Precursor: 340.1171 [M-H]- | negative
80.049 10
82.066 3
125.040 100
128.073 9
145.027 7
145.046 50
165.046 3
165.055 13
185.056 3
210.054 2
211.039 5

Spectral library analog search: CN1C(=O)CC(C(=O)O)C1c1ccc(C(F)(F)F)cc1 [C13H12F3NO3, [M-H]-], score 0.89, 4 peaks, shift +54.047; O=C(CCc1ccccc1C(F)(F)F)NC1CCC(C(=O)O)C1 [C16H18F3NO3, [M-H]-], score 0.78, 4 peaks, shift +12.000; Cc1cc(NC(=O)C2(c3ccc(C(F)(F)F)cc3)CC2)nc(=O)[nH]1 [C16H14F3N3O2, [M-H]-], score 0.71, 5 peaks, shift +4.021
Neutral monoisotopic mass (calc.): 341.1239
What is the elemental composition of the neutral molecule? C17H18F3NO3
Peak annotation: 165.055 C9H9O3-; 145.046 C10H6F-; 145.027 C7H4F3-; 128.073 C6H10NO2-; 82.066 C5H8N-; 80.049 C5H6N-
Candidate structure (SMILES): CC1(C(=O)O)CCN(C(=O)C2CC2c2ccc(C(F)(F)F)cc2)C1
Instrument: Bruker timsTOF Pro 2
Energy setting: 60 eV
CCS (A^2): 191.4
